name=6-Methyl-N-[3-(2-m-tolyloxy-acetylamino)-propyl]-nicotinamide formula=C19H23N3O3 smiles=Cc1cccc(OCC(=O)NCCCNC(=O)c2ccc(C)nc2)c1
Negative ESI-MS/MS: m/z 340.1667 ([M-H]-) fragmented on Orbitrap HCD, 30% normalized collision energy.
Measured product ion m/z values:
Ion m/z = 41.998,92.050,106.066,107.050,132.081,136.040,164.071,282.161
Intensity = 41,27,27,89,57,91,64,1000
